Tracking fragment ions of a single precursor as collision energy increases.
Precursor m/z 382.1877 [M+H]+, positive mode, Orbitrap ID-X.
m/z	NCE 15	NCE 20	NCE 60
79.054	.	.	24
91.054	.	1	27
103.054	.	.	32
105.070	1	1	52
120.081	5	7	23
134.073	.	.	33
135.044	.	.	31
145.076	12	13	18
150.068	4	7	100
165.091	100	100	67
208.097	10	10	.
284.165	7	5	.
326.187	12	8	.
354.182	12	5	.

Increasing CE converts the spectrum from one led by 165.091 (C10H13O2+) to one led by 150.068 (C9H10O2+).
Question: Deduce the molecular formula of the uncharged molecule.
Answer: C20H23N5O3
Question: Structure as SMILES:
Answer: COc1ccc(CCNC(=O)C(Cc2ccccc2)n2cnnn2)cc1OC
